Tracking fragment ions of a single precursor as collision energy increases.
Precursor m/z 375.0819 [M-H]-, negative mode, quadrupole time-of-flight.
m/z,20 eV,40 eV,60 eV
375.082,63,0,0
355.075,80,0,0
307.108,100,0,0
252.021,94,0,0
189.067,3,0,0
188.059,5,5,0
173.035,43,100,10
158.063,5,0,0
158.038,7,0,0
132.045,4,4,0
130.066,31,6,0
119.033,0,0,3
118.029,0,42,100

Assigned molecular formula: C18H17FN2O4S
Molecular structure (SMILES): COc1ccc(-c2noc(CS(=O)(=O)C(C)c3ccccc3F)n2)cc1
Can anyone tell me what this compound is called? 5-{[1-(2-fluorophenyl)ethanesulfonyl]methyl}-3-(4-methoxyphenyl)-1,2,4-oxadiazole
